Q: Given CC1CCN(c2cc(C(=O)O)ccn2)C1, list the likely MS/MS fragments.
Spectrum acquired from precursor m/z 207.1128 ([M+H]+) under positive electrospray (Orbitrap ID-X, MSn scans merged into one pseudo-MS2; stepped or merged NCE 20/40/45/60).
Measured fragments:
41.0386 2 C3H5+
66.0337 24 C4H4N+
69.0697 2 C5H9+
76.0181 4 C5H2N+
78.0337 3 C5H4N+
105.0446 5 C6H5N2+
133.0396 3 C7H5N2O+
139.0501 5 C6H7N2O2+
151.0501 74 C7H7N2O2+
205.0970 9
207.1126 100 C11H15N2O2+
